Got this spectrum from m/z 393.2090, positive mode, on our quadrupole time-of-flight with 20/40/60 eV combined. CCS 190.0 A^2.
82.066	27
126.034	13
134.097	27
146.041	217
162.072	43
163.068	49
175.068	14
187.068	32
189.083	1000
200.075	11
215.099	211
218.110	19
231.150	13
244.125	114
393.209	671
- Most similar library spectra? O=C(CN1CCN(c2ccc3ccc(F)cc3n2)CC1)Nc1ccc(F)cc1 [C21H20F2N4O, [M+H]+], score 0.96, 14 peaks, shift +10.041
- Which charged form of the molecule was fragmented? [M+H]+
- Proposed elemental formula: C23H25FN4O
- Which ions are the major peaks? 244.125 C14H15FN3+; 215.099 C13H12FN2+; 189.083 C11H10FN2+; 187.068 C11H8FN2+; 163.068 C9H8FN2+; 146.041 C9H5FN+
- Notes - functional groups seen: amide; tertiary amine; benzene ring; pyridine; piperazine; aryl fluoride
- Tentative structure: Cc1cccc(C)c1NC(=O)CN1CCN(c2ccc3ccc(F)cc3n2)CC1
